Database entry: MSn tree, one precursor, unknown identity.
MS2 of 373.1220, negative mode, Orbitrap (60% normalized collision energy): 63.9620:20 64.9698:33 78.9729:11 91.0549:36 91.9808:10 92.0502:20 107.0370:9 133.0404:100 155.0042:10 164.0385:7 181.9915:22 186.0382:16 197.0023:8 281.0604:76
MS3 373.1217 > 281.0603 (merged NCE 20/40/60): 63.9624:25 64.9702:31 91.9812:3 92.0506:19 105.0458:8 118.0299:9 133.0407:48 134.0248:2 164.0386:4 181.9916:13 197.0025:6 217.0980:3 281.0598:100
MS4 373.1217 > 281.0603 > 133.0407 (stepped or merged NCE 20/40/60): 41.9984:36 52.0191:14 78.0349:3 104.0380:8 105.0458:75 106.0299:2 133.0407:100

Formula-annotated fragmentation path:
C19H21N2O4S- -(C7H8)-> C12H13N2O4S-
- Which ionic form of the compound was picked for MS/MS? [M-H]-
- Identify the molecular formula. C19H22N2O4S
- Structure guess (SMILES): O=C(Cc1ccccc1)Nc1ccc(S(=O)(=O)NCC2CCCO2)cc1
- Assigned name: 2-phenyl-N-(4-{[(tetrahydro-2-furanylmethyl)amino]sulfonyl}phenyl)acetamide
